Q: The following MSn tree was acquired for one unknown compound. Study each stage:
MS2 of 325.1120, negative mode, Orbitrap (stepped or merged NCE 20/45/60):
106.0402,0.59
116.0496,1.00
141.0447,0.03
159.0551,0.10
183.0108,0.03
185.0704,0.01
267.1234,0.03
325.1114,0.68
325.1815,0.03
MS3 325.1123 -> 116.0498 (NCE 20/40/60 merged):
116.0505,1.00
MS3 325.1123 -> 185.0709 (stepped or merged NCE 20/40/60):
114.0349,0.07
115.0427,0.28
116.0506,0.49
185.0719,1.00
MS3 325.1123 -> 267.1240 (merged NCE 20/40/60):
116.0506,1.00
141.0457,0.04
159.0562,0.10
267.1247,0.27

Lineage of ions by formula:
C17H17N4OS- -(C9H11N3OS)-> C8H6N-
C17H17N4OS- -(C6H8N2S)-> C11H9N2O-
C17H17N4OS- -(C2H2S)-> C15H15N4O-
What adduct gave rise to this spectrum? [M-H]-
Neutral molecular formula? C17H18N4OS
Candidate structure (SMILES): O=C(NC1CCN(c2nccs2)CC1)c1ccc2cc[nH]c2c1
